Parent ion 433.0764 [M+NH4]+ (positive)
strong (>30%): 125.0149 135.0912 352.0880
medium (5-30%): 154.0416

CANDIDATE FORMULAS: C16H18ClN3O4S2 (-0.4 ppm), C15H10FN9OS2 (-1.9 ppm), C16H12ClF6NO3 (+3.8 ppm); 125 CHNOPSFCl formulas within 5 ppm
FORMULA: C16H18ClN3O4S2
FRAGMENTS: 352.0880 C16H19ClN3O2S+; 135.0912 C8H11N2+; 125.0149 C7H6Cl+
DIAGNOSTIC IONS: 125.0149 = chlorobenzyl
SMILES: CN1c2ccccc2N(CCNS(=O)(=O)Cc2ccc(Cl)cc2)S1(=O)=O
INSTRUMENT: Orbitrap ID-X
COLLISION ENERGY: NCE 20%
